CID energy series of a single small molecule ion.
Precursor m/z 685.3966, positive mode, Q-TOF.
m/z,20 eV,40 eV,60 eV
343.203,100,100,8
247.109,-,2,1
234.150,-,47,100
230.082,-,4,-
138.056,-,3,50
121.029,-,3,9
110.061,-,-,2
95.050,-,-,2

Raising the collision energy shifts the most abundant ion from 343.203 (C20H27N2O3+) to 234.150 (C14H20NO2+).
Adduct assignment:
[2M+H]+
Propose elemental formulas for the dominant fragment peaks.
343.203 C20H27N2O3+, 234.150 C14H20NO2+, 138.056 C7H8NO2+
Predicted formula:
C20H26N2O3
What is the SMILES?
Cc1noc(C)c1COc1ccc(C(=O)NC2CCCCCC2)cc1
